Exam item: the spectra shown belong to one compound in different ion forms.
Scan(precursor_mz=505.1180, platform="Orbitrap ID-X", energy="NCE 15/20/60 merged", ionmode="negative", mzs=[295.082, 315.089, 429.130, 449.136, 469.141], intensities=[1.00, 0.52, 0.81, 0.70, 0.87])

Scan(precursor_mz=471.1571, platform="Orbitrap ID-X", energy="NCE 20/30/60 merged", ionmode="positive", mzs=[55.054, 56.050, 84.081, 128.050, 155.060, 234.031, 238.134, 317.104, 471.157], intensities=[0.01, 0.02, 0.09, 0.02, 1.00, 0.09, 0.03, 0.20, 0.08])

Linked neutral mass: 470.1486 from 505.1180 as [M+Cl]-; 470.1498 from 471.1571 as [M+H]+
- Elemental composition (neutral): C23H21F3N6S
- Product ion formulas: from the [M+H]+ precursor, 317.104 C13H16F3N4S+; 234.031 C8H7F3N3S+; 155.060 C10H7N2+; 84.081 C5H10N+
- Compound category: Organoheterocyclic compounds / Thienopyrimidines
- Annotated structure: N#Cc1cc2cc(CN3CCC(Nc4ncnc5sc(CC(F)(F)F)cc45)CC3)ccc2[nH]1
